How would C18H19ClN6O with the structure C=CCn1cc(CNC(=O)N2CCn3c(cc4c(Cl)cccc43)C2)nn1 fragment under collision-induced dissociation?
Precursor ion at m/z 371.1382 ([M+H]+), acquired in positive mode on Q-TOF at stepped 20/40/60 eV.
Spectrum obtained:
(165.078,100.0) "C7H9N4O+" / (207.069,63.8) "C11H12ClN2+" / (233.048,30.6) "C12H10ClN2O+" / (190.042,22.3) "C11H9ClN+" / (198.080,17.7) / (371.139,15.7) "C18H20ClN6O+" / (164.027,14.4) "C9H7ClN+" / (155.072,12.1)
